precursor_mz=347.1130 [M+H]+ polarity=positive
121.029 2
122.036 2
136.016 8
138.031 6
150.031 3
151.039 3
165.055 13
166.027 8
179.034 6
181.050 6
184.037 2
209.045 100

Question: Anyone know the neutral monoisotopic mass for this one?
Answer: 346.1053
Question: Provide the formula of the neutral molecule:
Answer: C18H18O7
Question: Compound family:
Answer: Benzophenones
Question: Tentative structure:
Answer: Oc1cc(OC)c(C(=O)c2c(O)cc(C)cc2OC)c(C(=O)OC)c1
Question: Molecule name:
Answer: Monomethylsulochrin
Question: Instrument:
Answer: Orbitrap ID-X
Question: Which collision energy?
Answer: stepped or merged NCE 15/20/60
